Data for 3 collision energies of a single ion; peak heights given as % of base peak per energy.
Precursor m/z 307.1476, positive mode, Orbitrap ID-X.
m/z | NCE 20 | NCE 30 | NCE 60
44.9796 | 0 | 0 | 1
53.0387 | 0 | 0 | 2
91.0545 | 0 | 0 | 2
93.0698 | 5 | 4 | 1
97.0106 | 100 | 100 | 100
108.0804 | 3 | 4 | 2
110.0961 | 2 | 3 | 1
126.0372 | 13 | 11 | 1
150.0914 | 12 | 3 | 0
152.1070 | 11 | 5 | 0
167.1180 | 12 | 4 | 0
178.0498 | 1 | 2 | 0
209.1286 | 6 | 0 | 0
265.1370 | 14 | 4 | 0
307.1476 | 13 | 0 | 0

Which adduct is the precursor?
[M+H]+
What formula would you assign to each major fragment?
265.1370 C14H21N2OS+; 167.1180 C9H15N2O+; 152.1070 C9H14NO+; 150.0914 C9H12NO+; 126.0372 C6H8NS+; 97.0106 C5H5S+
Give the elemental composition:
C16H22N2O2S
Annotation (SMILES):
C1CN(C(C)=O)CCC12CC2N(Cc1ccsc1)C(C)=O
